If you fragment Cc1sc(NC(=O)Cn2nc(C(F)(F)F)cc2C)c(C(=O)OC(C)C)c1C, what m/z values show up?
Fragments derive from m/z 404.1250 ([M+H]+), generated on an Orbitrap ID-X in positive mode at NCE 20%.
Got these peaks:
HIGH, above 30% of base peak: 194.0269 [C9H8NO2S+] / 344.0671 [C14H13F3N3O2S+]
MID, 5-30%: 166.0325 [C8H8NOS+]
LOW, below 5%: 322.0657 [C14H13FN3O3S+] / 362.0770
